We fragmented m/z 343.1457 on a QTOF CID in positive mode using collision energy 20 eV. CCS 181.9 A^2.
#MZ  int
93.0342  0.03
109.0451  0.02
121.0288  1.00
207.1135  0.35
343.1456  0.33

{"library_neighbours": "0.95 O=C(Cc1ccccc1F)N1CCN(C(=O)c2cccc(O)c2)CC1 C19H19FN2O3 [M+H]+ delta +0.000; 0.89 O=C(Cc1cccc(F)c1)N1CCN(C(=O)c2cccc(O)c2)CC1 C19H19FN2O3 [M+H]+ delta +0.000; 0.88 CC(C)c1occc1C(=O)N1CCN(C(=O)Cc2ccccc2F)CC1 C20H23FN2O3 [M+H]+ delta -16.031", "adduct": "[M+H]+", "neutral_mass": "342.1380", "formula": "C19H19FN2O3", "precursor_ion": "C19H20FN2O3+", "smiles": "O=C(Cc1ccc(F)cc1)N1CCN(C(=O)c2cccc(O)c2)CC1"}
